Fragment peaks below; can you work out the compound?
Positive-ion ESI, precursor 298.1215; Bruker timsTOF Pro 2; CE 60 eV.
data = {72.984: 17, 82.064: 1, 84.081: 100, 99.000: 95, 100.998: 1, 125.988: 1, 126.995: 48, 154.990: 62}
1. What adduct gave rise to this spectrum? [M+H]+
2. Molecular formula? C15H20ClNO3
3. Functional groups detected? amide; phenol; benzene ring; piperidine; aryl chloride
4. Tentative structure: CCCOC1CCCN(C(=O)c2cc(Cl)ccc2O)C1
